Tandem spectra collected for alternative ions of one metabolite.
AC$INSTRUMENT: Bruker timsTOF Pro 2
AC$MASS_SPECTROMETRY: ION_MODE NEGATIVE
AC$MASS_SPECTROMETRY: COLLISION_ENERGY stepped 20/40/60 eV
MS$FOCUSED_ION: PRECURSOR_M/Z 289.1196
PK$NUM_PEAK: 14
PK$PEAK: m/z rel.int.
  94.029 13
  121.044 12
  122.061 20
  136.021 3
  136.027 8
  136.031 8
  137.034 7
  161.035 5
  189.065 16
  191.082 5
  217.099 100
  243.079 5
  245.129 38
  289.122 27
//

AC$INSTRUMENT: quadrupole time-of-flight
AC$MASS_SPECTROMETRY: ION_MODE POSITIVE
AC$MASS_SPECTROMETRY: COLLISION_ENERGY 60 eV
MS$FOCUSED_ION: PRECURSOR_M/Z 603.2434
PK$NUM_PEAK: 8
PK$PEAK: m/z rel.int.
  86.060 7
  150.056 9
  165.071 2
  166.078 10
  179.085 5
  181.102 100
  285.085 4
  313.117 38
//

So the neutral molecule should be 290.1269 from 289.1196 as [M-H]-, 290.1271 from 603.2434 as [2M+Na]+.
Q: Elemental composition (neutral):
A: C15H18N2O4
Q: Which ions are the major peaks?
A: from the [2M+Na]+ precursor, 313.117 C15H18N2NaO4+; 285.085 C13H14N2NaO4+; 150.056 C8H8NO2+; 86.060 C4H8NO+
Q: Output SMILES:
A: O=C(NC1CC1C1CC1C(=O)O)c1coc(C2CCC2)n1
